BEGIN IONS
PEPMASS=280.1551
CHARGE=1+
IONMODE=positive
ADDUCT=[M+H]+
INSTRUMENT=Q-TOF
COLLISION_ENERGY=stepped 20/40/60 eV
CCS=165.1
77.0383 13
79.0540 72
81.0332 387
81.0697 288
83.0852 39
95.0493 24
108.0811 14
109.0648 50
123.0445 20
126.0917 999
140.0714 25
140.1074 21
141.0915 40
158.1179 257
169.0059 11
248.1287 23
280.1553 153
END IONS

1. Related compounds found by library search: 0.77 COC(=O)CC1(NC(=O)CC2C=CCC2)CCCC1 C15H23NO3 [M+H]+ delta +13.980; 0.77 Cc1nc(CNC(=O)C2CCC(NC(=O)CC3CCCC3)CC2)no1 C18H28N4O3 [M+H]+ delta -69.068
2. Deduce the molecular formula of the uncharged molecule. C15H21NO4
3. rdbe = 6
4. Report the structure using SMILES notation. COC(=O)C1CCCC(NC(=O)CCc2ccco2)C1
